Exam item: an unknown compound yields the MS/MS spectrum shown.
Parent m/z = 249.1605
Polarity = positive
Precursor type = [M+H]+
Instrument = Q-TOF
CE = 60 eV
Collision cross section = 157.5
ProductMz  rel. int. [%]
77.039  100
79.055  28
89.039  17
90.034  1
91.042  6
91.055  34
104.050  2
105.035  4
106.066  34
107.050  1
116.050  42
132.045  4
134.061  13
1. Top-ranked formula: C14H20N2O2
2. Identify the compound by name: 2-(methylamino)-N-[(oxan-3-yl)methyl]benzamide
3. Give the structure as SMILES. CNc1ccccc1C(=O)NCC1CCCOC1
